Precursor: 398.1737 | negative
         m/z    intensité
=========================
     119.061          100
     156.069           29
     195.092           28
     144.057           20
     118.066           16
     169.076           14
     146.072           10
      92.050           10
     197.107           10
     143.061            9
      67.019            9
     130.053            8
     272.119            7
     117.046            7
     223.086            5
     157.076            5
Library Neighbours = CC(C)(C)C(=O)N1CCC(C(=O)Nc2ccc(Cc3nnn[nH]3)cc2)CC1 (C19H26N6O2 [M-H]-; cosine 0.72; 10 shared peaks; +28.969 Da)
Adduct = [M-H]-
Formula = C22H21N7O
Smiles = [nH]1nnnc1Cc1ccc(NC(=O)C2CCn3c(cnc3-c3ccccc3)C2)cc1
Instrument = Bruker timsTOF Pro 2
Collision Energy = 60 eV
Ccs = 195.7
